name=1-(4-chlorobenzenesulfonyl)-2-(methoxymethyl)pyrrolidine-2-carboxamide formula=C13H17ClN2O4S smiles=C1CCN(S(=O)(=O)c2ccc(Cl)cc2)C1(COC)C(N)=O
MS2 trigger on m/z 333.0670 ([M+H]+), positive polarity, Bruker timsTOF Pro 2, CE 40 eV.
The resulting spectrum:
80.0503  18 [C5H6N+]
98.0608  16 [C5H8NO+]
109.0765  22 [C6H9N2+]
111.0002  100 [C6H4Cl+]
112.0766  65 [C6H10NO+]
114.0921  16 [C6H12NO+]
139.0068  14
174.9623  36 [C6H4ClO2S+]
Ion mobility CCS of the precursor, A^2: 168.7
